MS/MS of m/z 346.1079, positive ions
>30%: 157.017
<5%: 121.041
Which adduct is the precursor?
[M+H]+
Candidate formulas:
C14H12F5N5 (-1.9 ppm), C16H16ClN5O2 (+4.0 ppm), C13H17ClF5N3 (-7.2 ppm); 78 CHNOPSFCl formulas within 10 ppm
Formula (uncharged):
C16H16ClN5O2
Assign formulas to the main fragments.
157.017 C6H6ClN2O+
Annotation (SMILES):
Cc1c(Cl)c(C(=O)N2CCC(Oc3ccc(C#N)cn3)C2)nn1C
MS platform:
Bruker timsTOF Pro 2
Which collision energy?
40 eV
